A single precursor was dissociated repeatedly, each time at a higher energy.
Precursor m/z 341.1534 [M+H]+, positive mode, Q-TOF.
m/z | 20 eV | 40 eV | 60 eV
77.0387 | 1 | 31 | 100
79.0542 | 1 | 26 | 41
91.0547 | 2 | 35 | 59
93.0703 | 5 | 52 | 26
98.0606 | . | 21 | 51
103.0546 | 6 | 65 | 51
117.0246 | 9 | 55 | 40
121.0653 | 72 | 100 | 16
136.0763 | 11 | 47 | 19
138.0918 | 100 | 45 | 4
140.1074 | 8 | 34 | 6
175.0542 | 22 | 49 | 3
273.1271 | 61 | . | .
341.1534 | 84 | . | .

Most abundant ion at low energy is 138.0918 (C8H12NO+); at high energy it is 77.0387 (C6H5+).
FORMULA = C16H24N2O4S
SMILES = O=S(=O)(N1CCCC1c1ccco1)N1CCOC2CCCCC21
